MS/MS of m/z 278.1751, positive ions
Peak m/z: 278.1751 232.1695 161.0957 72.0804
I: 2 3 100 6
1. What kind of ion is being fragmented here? [M+H]+
2. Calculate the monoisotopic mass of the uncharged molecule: 277.1678
3. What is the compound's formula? C16H23NO3
4. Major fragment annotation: 232.1695 C15H22NO+, 161.0957 C11H13O+, 72.0804 C4H10N+
5. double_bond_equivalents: 6
6. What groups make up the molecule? carboxylic acid; amide; benzene ring
7. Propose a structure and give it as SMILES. CC(C)C(NC(=O)c1ccc(C(C)(C)C)cc1)C(=O)O
8. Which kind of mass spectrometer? Orbitrap ID-X
9. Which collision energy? 20% (normalized)
